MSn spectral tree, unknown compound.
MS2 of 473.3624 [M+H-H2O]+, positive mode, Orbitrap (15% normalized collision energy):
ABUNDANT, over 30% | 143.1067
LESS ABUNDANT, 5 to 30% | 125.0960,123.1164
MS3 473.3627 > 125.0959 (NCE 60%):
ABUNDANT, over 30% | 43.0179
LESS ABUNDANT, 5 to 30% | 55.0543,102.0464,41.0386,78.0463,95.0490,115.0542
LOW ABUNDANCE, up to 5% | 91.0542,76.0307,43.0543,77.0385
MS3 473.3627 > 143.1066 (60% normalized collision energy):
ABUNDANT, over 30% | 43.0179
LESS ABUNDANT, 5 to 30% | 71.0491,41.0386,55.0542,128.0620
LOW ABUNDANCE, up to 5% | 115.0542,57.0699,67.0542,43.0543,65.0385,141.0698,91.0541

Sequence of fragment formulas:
C30H49O4+ -(C22H36O3)-> C8H13O+
C30H49O4+ -(C22H34O2)-> C8H15O2+
Question: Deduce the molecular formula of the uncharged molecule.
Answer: C30H50O5
Question: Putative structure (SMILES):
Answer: CC(C)(O)C1CCC(C)(C2C(O)CC3(C)C4CC(O)C5C(C)(C)C(O)CCC56CC46CCC23C)O1
Question: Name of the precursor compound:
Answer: Cycloastragenol
